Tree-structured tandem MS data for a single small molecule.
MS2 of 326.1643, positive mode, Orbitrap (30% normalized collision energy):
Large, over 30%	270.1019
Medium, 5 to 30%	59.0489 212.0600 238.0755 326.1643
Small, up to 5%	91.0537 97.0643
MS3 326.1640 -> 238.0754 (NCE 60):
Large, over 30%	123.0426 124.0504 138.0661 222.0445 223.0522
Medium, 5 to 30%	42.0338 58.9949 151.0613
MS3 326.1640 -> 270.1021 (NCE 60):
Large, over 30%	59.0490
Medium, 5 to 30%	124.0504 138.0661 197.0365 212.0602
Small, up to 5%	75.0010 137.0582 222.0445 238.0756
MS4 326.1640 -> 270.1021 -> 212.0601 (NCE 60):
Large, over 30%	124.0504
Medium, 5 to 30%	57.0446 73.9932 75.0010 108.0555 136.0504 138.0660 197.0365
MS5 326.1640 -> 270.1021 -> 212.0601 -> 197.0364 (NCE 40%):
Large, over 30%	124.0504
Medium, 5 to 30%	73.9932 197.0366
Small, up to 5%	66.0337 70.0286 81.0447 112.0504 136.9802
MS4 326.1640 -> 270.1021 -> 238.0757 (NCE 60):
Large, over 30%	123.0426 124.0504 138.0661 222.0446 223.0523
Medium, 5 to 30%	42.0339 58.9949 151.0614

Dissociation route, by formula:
C14H24N5O2S+ -(C5H12O)-> C9H12N5OS+
C14H24N5O2S+ -(C4H8)-> C10H16N5O2S+ -(C3H6O)-> C7H10N5OS+ -(CH3)-> C6H7N5OS+
C14H24N5O2S+ -(C4H8)-> C10H16N5O2S+ -(CH4O)-> C9H12N5OS+
{"adduct": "[M+H]+", "formula": "C14H23N5O2S", "smiles": "n1nc(SC(C)CC)n(CCOC)c1-c1cn(C)nc1OC"}
